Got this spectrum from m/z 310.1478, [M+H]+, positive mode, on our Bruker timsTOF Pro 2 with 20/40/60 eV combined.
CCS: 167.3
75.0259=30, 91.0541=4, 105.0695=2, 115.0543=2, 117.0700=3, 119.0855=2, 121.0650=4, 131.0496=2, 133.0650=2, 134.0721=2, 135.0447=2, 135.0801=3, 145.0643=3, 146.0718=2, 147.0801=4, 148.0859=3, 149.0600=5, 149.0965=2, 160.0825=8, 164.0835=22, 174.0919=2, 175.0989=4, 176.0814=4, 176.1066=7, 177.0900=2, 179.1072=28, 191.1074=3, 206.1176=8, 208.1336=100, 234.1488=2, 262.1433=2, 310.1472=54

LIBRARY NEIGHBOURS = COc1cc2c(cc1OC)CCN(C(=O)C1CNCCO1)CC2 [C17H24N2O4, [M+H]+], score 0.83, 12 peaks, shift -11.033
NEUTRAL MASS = 309.1399
CANDIDATE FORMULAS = C13H24FNO4S (-1.6 ppm), C16H23NO3S (+2.1 ppm), C9H17F6N5 (+5.5 ppm), C13H21F2NO5 (+5.6 ppm), C13H27NO3S2 (-8.8 ppm); 25 CHNOPSFCl formulas within 10 ppm
FORMULA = C16H23NO3S
DIAGNOSTIC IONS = 121.0650 = methoxybenzyl, 91.0541 = benzyl/tropylium
SMILES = COc1cc2c(cc1OC)CCN(C(=O)C(C)SC)CC2
